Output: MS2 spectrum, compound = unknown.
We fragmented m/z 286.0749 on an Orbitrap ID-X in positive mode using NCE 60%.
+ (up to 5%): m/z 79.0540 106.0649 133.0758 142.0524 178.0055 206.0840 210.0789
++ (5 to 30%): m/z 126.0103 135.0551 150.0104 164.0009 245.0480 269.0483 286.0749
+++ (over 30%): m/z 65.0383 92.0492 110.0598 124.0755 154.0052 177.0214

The [M+H]+ assignment implies a neutral mass of 286.0749 - 1.0073 = 285.0676 Da.
Elemental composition C15H12ClN3O (+2.6 ppm, RDBE 11), picked from 17 formulas within 5 ppm.
Interpretation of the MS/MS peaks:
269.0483 C15H10ClN2O+, loss of ammonia (H3N)
178.0055 C9H5ClNO+, loss of C6H8N2
177.0214 C9H6ClN2+, loss of C6H7NO
133.0758 C8H9N2+, loss of C7H4ClNO
92.0492 C6H6N+, loss of C9H7ClN2O
Portions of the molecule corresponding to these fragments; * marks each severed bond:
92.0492 *c1ccc(C)cn1
Candidate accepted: Cc1ccc(-n2c(C)nc3cc(Cl)ccc3c2=O)nc1, C15H12ClN3O.
